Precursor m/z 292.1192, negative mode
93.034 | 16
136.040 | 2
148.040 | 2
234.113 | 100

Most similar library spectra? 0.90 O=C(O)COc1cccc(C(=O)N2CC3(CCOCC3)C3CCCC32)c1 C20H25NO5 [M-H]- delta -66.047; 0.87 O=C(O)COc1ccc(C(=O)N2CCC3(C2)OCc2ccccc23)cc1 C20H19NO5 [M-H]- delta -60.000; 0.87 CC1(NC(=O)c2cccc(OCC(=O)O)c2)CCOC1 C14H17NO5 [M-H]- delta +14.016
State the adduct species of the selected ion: [M-H]-
Write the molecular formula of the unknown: C15H19NO5
Label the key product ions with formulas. 234.113 C13H16NO3-, 93.034 C6H5O-
Structure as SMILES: O=C(O)COc1cccc(C(=O)NCC2CCCOC2)c1
Instrument: Bruker timsTOF Pro 2
Which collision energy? 40 eV
CCS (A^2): 179.2
